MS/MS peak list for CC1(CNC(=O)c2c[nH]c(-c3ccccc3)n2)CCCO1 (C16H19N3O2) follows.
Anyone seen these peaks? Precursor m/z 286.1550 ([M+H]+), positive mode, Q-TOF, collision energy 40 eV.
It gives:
[116.0498,10.6%]
[143.0609,6.3%]
[171.0562,100.0%]
[189.0664,3.1%]
Ion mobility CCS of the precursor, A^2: 170.9
